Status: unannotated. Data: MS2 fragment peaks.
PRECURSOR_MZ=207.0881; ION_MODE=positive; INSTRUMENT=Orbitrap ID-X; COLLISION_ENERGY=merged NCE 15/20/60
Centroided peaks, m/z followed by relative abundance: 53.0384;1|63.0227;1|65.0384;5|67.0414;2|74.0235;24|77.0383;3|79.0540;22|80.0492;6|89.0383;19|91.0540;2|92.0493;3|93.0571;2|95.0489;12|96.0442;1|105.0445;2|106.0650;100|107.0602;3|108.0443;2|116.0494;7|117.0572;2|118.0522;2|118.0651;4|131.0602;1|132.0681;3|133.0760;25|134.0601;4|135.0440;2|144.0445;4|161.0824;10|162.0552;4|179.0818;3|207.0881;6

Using [M+H]+, the arithmetic 207.0881 - 1.0073 gives 206.0808 Da for M.
For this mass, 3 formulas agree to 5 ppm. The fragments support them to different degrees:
C9H10N4O2 +2.2 ppm, 100%
C6H11FN4O3 -3.4 ppm, 81%
C9H18OS2 +4.4 ppm, 1%
Peak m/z 131.0602 is consistent with C8H7N2+, a subformula of C9H10N4O2 but not of C6H11FN4O3.
Assigned: C9H10N4O2; ppm error +2.2; rings + double bonds 7.
Candidate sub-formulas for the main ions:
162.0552 C9H8NO2+, loss of H3N3
161.0824 C8H9N4+, loss of formic acid (or H2O + CO) (CH2O2)
144.0445 C9H6NO+, loss of H5N3O
134.0601 C8H8NO+, loss of CH3N3O
118.0651 C8H8N+, loss of CH3N3O2
116.0494 C8H6N+, loss of CH5N3O2
89.0383 C7H5+, loss of C2H6N4O2
79.0540 C6H7+, loss of C3H4N4O2
74.0235 C2H4NO2+, loss of C7H7N3
These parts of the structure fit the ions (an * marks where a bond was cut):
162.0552 *c1ccc(CC(N)C(=O)O)cc1
161.0824 *C(N)Cc1ccc(N=[N+]=[N-])cc1
144.0445 *C(=O)C(N)Cc1ccc(*)cc1
118.0651 *c1ccc(CC(*)N)cc1
The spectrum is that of 4-Azido-L-phenylalanine, C9H10N4O2, SMILES [N-]=[N+]=Nc1ccc(CC(N)C(=O)O)cc1.
A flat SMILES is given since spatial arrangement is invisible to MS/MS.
